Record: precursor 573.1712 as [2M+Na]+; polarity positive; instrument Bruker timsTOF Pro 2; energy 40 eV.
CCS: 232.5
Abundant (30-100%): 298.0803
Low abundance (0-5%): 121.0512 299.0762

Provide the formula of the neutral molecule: C13H13N3O4
